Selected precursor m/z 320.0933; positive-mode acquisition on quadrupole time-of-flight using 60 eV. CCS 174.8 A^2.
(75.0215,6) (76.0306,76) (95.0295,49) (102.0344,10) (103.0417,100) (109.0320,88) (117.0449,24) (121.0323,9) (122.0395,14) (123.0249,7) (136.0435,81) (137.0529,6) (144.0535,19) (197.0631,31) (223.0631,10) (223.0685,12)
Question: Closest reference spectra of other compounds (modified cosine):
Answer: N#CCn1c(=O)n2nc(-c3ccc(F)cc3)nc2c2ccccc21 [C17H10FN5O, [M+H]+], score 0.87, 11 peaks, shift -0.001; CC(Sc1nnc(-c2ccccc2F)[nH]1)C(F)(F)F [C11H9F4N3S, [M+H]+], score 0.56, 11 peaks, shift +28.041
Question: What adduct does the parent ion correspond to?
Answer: [M+H]+
Question: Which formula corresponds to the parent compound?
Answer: C17H10FN5O
Question: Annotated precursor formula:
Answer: C17H11FN5O+
Question: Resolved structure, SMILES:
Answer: N#CCn1c(=O)n2nc(-c3cccc(F)c3)nc2c2ccccc21
